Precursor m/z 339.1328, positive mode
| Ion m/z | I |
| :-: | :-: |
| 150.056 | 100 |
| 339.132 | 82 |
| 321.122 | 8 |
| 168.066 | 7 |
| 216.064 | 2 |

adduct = [M+H]+
formula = C17H17F3N2O2
smiles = O=C(Nc1ccc(CCC(F)(F)F)cc1)c1coc(C2CCC2)n1
name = 2-cyclobutyl-N-[4-(3,3,3-trifluoropropyl)phenyl]-1,3-oxazole-4-carboxamide
instrument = Bruker timsTOF Pro 2
collision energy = 20 eV
